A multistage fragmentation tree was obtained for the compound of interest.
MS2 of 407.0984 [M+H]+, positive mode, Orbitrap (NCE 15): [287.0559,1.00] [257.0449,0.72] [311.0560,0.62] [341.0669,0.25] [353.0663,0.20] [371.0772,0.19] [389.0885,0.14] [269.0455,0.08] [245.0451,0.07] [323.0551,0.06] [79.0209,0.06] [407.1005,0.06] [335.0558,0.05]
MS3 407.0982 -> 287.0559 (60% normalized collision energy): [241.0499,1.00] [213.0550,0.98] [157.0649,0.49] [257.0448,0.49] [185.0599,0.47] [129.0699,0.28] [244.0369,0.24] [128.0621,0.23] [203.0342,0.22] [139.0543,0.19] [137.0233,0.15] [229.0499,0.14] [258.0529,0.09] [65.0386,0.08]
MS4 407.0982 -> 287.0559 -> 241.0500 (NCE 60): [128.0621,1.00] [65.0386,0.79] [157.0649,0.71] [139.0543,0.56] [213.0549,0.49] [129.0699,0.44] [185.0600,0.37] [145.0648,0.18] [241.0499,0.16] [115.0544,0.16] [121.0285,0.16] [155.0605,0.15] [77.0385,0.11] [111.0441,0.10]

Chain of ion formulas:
C19H19O10+ -(C4H8O4)-> C15H11O6+ -(CH2O2)-> C14H9O4+
- Candidate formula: C19H18O10
- What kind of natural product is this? Shikimates and Phenylpropanoids > Xanthones > Plant xanthones
- Identify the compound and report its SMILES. O1C(CO)C(O)C(O)C(O)C1c1c(O)cc(O)c2c(=O)c3cc(O)ccc3oc12
- Identity: Lancerin
